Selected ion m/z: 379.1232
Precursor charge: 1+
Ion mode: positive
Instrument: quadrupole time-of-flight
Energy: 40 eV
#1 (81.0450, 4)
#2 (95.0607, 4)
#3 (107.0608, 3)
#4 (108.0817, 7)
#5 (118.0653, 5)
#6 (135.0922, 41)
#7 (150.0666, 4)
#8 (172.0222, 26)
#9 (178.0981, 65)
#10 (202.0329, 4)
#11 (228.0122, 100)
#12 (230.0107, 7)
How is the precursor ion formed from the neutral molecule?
[M+H]+
exact_mass_neutral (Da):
378.1150
Candidate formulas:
C12H26Cl2FN4O2P (+1.3 ppm), C20H18N4O2S (+2.3 ppm), C12H22F4N4OS2 (-3.2 ppm), C16H18N4O7 (-4.3 ppm); 144 CHNOPSFCl formulas within 10 ppm
What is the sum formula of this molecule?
C20H18N4O2S
RDBE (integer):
14
Substructures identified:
amide; benzene ring; piperidine; furan; imidazole; thiazole
Chemical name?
2-{5-[4-(1H-imidazol-4-yl)piperidine-1-carbonyl]furan-2-yl}-1,3-benzothiazole
Candidate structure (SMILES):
O=C(c1ccc(-c2nc3ccccc3s2)o1)N1CCC(c2c[nH]cn2)CC1
